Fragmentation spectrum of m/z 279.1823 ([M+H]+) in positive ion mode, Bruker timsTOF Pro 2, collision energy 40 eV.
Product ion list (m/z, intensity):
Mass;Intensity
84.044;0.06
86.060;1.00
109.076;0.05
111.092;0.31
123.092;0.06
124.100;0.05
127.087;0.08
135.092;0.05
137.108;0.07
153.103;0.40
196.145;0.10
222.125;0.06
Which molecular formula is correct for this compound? C14H22N4O2
Enter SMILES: Cc1nn(C)c(C)c1C1COCCN1C(=O)NC1CC1
